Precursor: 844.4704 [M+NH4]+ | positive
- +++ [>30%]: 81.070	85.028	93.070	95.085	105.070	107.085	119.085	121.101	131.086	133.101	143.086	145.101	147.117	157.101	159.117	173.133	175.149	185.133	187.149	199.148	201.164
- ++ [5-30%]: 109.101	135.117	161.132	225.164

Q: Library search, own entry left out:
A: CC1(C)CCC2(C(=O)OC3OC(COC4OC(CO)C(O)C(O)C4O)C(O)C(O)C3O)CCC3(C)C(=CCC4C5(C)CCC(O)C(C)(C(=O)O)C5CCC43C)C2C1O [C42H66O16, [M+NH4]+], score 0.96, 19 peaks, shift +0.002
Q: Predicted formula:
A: C42H66O16
Q: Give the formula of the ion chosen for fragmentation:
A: C42H70NO16+
Q: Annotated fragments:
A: 187.149 C14H19+; 145.101 C11H13+; 119.085 C9H11+; 107.085 C8H11+; 95.085 C7H11+
Q: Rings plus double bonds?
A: 10
Q: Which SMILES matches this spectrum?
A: CC1CCC2(C(=O)OC3OC(COC4OC(CO)C(O)C(O)C4O)C(O)C(O)C3O)CCC3(C)C(=CCC4C5(C)CCC(O)C(C)(C(=O)O)C5CCC43C)C2C1(C)O
Q: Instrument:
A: Orbitrap ID-X
Q: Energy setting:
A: 60% (normalized)
